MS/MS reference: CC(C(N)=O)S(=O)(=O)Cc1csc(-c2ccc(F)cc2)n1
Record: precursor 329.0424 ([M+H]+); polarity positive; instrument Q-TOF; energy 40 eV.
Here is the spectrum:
• 70.9953 / 37
• 72.9914 / 2
• 122.0409 / 22
• 165.0182 / 6
• 192.0285 / 100
• 194.0313 / 9
• 220.0599 / 8
